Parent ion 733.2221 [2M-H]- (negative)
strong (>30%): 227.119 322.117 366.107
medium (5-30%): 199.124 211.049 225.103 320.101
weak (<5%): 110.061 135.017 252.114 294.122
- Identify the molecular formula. C17H16F3N3O3
- What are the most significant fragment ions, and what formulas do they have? 366.107 C17H15F3N3O3-, 225.103 C14H13N2O-, 211.049 C10H6F3N2-
- Output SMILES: O=C(O)C1CCCCN1C(=O)c1cccc(-n2ccc(C(F)(F)F)n2)c1
- Which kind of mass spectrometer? Bruker timsTOF Pro 2
- Energy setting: 60 eV
- Collision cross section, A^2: 255.3
